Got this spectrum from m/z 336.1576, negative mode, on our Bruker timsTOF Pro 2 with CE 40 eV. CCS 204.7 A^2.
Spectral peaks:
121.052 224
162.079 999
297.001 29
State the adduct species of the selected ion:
[M-H]-
What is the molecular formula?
C17H19N7O
Molecular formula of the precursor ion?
C17H18N7O-
MS2 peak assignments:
162.079 C7H8N5-
Canonical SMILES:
c12nc(C)nc(NC3CC(=O)N(C)C3c3cccnc3)c1cnn2C
